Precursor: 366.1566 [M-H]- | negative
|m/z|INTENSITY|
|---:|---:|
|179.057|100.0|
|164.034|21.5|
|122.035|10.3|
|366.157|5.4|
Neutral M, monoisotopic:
367.1644
Deduce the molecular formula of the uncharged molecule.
C19H21N5O3
2D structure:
Cn1c(=O)c2c(ncn2CCC(=O)NC2CCc3ccccc32)n(C)c1=O
Instrument:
Bruker timsTOF Pro 2
CE:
20/40/60 eV combined
Collision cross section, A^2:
192.5
